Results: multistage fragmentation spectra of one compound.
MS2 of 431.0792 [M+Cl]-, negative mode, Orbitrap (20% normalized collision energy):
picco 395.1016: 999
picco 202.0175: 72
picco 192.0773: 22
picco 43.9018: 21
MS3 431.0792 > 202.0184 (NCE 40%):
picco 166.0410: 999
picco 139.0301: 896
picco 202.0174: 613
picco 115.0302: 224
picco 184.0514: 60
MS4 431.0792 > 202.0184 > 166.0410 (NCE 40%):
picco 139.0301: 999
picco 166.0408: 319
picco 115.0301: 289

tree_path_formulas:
C19H17Cl2N6O2- -(C9H12ClN3O2)-> C10H5ClN3- -(ClH)-> C10H4N3-
{"formula": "C19H17ClN6O2", "smiles": "c1cc(C#N)c(Cl)cc1-c1ccn(CC(C)NC(=O)c2cc(C(C)=O)n[nH]2)n1"}
